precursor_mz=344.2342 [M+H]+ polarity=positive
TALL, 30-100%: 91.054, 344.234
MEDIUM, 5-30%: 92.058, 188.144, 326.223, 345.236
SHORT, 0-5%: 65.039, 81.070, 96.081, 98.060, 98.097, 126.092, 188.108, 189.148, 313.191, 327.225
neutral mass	343.2260
formula	C20H29N3O2
fragments	326.223 C20H28N3O+; 188.144 C13H18N+; 188.108 C12H14NO+; 126.092 C7H12NO+; 98.060 C5H8NO+; 91.054 C7H7+
diagnostic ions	91.054 = benzyl/tropylium
smiles	CN(CC1CCCCN1Cc1ccccc1)C(=O)C1CCCC(=O)N1
instrument	Bruker timsTOF Pro 2
collision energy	20/40/60 eV combined
ccs	182.0
